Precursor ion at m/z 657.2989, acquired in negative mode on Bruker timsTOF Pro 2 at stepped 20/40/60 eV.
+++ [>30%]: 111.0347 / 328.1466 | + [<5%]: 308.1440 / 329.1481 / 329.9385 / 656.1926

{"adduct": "[2M-H]-", "formula": "C18H20FN3O2", "groups": "urea, benzene ring, pyridine, aryl fluoride", "smiles": "O=C(NCc1ccccc1OC1CCCC1)Nc1ccncc1F"}
